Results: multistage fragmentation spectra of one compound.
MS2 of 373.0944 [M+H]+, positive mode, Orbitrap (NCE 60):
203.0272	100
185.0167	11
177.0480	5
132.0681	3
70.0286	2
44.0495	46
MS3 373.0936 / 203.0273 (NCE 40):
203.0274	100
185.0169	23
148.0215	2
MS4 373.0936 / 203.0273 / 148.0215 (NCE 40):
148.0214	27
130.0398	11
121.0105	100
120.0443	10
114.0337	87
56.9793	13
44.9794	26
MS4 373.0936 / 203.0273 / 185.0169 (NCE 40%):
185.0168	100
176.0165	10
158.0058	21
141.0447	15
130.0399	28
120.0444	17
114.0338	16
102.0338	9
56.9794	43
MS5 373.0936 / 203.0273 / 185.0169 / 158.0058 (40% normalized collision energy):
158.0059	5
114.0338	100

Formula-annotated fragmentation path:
C15H16F3N4O2S+, minus C5H9F3N2O gives C10H7N2OS+, minus C2HNO gives C8H6NS+
C15H16F3N4O2S+, minus C5H9F3N2O gives C10H7N2OS+, minus H2O gives C10H5N2S+, minus CHN gives C9H4NS+
Composition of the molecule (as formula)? C15H15F3N4O2S
Molecular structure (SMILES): CC(NC(=O)Nc1csnc1-c1ccccc1)C(=O)NCC(F)(F)F
